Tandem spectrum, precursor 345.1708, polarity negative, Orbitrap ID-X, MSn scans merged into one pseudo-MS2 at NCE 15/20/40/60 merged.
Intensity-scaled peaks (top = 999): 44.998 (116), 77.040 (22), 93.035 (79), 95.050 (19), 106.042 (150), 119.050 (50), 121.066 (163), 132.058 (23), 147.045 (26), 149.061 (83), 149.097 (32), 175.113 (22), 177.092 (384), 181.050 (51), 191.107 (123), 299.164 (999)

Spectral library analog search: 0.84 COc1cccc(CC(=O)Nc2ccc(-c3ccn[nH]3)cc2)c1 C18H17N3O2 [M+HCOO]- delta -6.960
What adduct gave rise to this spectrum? [M+HCOO]-
Which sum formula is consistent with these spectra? C19H24O3
Molecule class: Linear diarylheptanoids
Classify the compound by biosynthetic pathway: Shikimates and Phenylpropanoids; Diarylheptanoids; Linear diarylheptanoids
Best-matching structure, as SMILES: Oc1ccc(CCCCC(O)CCc2ccc(O)cc2)cc1
Proper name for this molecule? (+)-Centrolobol
Found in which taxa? Parthenocissus tricuspidata, Acer maximowiczianum, Centrolobium tomentosum, among others
